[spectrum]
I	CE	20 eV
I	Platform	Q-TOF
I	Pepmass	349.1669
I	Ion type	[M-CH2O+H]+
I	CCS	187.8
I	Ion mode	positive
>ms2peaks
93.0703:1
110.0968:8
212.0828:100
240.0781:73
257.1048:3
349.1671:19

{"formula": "C21H22N4O3", "name": "(2R)-2-methoxy-2-phenyl-1-{4-[3-(pyridin-2-yl)-1,2,4-oxadiazol-5-yl]piperidin-1-yl}ethan-1-one", "smiles": "COC(C(=O)N1CCC(c2nc(-c3ccccn3)no2)CC1)c1ccccc1"}
